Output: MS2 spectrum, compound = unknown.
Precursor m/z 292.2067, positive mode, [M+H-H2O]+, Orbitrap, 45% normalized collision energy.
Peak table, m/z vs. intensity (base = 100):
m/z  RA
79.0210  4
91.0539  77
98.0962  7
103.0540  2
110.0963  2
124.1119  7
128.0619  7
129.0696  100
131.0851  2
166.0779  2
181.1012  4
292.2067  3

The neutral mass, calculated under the [M+H-H2O]+ assumption, is 292.2067 + 17.0033 = 309.2100 Da.
At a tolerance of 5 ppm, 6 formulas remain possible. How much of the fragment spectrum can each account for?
C18H28FNO2 -1.4 ppm, 95%
C21H27NO +2.3 ppm, 98%
C11H25F2N7O +3.6 ppm, 11%
Selected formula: C21H27NO (error +2.3 ppm, RDBE 9).
Key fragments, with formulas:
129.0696 C10H9+, loss of C11H17N
128.0619 C10H8+, loss of C11H18N
124.1119 C8H14N+, loss of C13H12
98.0962 C6H12N+, loss of C15H14
91.0539 C7H7+, loss of C14H19N
Annotation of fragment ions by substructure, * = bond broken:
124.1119 *CCCN1CCCCC1
98.0962 *CN1CCCCC1
Solution: Diphenidol (C21H27NO), SMILES c1ccccc1C(O)(CCCN1CCCCC1)c1ccccc1.
Name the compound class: Benzene and substituted derivatives / Diphenylmethanes
